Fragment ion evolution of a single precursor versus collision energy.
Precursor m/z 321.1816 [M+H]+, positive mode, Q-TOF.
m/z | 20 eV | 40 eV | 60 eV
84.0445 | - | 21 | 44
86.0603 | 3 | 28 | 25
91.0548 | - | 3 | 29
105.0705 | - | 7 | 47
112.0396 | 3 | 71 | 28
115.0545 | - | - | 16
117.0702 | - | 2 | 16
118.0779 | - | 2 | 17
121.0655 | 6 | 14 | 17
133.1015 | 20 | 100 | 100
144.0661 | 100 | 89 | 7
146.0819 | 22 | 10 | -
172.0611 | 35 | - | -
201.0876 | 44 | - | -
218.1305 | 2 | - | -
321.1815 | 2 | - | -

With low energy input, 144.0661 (C6H10NO3+) is the prominent product ion; with high energy input, 133.1015 (C10H13+) is.
FRAGMENTS	201.0876 C8H13N2O4+, 172.0611 C7H10NO4+, 146.0819 C6H12NO3+, 144.0661 C6H10NO3+, 133.1015 C10H13+, 118.0779 C9H10+, 117.0702 C9H9+, 115.0545 C9H7+
FORMULA	C17H24N2O4
SMILES	Cc1cc(C)cc(C)c1CNC(=O)N1CCOC(C(=O)OC)C1
